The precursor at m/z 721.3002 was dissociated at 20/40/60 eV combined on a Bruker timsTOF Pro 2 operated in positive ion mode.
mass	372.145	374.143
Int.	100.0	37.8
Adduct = [2M+Na]+
Formula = C18H24ClN3O2
